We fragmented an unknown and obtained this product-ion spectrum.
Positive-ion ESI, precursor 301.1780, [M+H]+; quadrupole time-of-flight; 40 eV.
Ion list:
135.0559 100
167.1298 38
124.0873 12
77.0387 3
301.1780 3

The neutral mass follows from [M+H]+ as 301.1780 - 1.0073 = 300.1707 Da.
22 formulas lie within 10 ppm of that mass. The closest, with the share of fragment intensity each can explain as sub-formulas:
C12H21FN6O2 -0.9 ppm, 100%
C7H22ClFN10 +1.9 ppm, 90%
C13H25N4O2P -2.6 ppm, 100%
C15H20N6O +2.9 ppm, 100%
C12H24N6OS -8.4 ppm, 100%
Tied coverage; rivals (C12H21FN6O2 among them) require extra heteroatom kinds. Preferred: C15H20N6O, +2.9 ppm, RDBE 9.
Given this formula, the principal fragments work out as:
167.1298 C8H15N4+, loss of C7H6N2O
135.0559 C7H7N2O+, loss of C8H14N4
124.0873 C6H10N3+, loss of C9H11N3O
Cleaved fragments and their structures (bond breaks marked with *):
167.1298 *N1CCn2c(nnc2C(C)C)C1
135.0559 *C(=O)c1n[nH]c2c1CCC2
Solution: 7-{1H,4H,5H,6H-cyclopenta[c]pyrazole-3-carbonyl}-3-(propan-2-yl)-5H,6H,7H,8H-[1,2,4]triazolo[4,3-a]pyrazine (C15H20N6O), SMILES CC(C)c1nnc2n1CCN(C(=O)c1n[nH]c3c1CCC3)C2.
